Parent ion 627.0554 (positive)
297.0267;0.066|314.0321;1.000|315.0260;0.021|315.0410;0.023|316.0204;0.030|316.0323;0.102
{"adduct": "[2M+H]+", "neutral_mass": "313.0243", "formula": "C13H12FNO3S2", "instrument": "Bruker timsTOF Pro 2", "collision_energy": "40 eV", "ccs": "226.6"}
